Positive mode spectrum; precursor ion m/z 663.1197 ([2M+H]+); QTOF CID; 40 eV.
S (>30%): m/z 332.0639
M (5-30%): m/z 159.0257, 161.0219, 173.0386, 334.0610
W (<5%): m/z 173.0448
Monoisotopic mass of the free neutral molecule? 331.0558. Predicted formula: C13H15ClFN3O2S. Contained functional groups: aniline nitrogen, sulfonamide, benzene ring, imidazole, aryl fluoride, aryl chloride. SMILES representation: CC(C)n1cnc(S(=O)(=O)N(C)c2ccc(F)c(Cl)c2)c1.
